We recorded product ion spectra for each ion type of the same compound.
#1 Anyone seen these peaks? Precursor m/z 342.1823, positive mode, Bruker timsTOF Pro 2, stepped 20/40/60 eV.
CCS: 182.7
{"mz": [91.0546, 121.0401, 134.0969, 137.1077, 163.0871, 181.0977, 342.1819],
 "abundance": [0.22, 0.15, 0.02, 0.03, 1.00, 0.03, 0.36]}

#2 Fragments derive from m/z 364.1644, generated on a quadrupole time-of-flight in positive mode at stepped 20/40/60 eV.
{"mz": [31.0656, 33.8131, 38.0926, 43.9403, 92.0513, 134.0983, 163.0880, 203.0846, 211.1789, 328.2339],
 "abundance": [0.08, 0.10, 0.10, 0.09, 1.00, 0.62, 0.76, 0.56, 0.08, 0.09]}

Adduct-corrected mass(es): 341.1750 from 342.1823 as [M+H]+; 341.1752 from 364.1644 as [M+Na]+.
formula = C19H23N3O3
fragments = from the [M+Na]+ precursor, 163.0880 C9H11N2O+, 134.0983 C9H12N+, 92.0513 C6H6N+
smiles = CC1CCn2ncc(C(=O)N(Cc3ccccc3)C(C)C(=O)O)c2C1
